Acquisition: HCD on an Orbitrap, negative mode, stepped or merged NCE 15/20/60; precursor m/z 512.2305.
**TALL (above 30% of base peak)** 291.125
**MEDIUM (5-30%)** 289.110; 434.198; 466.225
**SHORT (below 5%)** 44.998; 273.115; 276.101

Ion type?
[M+HCOO]-
Monoisotopic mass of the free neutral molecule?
467.2321
What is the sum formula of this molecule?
C28H29N5O2
Which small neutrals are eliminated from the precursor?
CH2O2 (formic acid from the adduct) to 466.225
Annotation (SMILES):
COc1nc2c(c(C)nn2-c2ccccc2)c(C)c1CCC(=O)NCCc1c[nH]c2ccccc12
So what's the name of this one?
N-[2-(1H-INDOL-3-YL)ETHYL]-3-{6-METHOXY-3,4-DIMETHYL-1-PHENYL-1H-PYRAZOLO[3,4-B]PYRIDIN-5-YL}PROPANAMIDE
